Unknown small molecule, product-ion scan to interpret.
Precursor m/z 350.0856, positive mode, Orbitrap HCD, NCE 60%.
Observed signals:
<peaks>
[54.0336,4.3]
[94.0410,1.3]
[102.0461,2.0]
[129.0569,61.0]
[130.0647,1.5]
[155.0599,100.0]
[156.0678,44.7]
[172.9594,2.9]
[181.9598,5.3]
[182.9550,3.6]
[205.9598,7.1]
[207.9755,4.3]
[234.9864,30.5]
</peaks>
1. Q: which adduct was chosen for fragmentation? [M+H]+
2. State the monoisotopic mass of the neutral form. 349.0790
3. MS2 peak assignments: 234.9864 C10H8BrN2+; 205.9598 C9H5BrN+; 156.0678 C10H8N2+; 155.0599 C10H7N2+; 54.0336 C3H4N+
4. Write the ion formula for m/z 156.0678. C10H8N2+
5. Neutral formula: C16H20BrN3O
6. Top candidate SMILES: CCC1CN(Cc2cnn(-c3ccc(Br)cc3)c2)CC1O
